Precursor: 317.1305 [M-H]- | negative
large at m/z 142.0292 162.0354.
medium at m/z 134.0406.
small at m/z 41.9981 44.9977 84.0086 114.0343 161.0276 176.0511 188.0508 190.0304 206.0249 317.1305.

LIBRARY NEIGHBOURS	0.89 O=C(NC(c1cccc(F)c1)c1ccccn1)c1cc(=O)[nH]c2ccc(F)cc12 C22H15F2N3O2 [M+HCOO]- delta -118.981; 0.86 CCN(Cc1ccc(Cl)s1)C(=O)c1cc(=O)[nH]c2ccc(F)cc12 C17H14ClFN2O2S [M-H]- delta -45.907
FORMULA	C17H19FN2O3
PRECURSOR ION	C17H18FN2O3-
DIAGNOSTIC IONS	41.9981 = cyanate
SMILES	CCC1(C)COCCN1C(=O)c1cc(=O)[nH]c2ccc(F)cc12
INSTRUMENT	Orbitrap ID-X
COLLISION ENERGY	NCE 60
